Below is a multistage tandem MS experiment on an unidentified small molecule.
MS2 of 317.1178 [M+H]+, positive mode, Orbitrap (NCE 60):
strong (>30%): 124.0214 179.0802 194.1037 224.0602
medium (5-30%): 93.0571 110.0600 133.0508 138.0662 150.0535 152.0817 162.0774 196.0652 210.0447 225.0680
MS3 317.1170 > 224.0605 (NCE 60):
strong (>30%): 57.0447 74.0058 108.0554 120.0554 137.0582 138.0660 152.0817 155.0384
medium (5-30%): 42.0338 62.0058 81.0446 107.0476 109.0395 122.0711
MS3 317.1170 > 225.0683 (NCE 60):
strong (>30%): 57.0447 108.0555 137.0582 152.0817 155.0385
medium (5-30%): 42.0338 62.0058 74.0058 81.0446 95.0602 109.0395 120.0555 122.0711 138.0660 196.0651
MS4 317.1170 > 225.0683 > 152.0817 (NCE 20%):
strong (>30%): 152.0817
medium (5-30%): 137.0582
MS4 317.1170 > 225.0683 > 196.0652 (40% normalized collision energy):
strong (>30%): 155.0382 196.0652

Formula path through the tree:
C14H17N6OS+ -(C6H7N)-> C8H10N5OS+
C14H17N6OS+ -(C6H6N)-> C8H11N5OS+ -(CHO)-> C7H10N5S+
Question: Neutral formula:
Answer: C14H16N6OS
Question: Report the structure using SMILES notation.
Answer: COc1nn(C)cc1-c1nnc(SCc2ccccn2)n1C
